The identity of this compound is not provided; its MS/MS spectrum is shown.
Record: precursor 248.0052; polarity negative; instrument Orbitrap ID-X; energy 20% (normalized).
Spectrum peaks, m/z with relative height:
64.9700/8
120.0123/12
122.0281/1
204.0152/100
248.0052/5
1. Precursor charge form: [M-H]-
2. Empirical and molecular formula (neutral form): C8H11NO4S2
3. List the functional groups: carboxylic acid, sulfonamide, thiophene
4. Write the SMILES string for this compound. CCCNS(=O)(=O)c1csc(C(=O)O)c1
